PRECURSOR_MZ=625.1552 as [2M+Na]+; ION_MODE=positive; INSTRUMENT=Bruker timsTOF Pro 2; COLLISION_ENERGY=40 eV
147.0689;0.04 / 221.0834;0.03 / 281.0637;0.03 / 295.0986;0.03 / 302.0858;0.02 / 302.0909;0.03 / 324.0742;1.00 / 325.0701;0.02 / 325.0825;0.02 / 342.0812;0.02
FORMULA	C13H11F4N3O
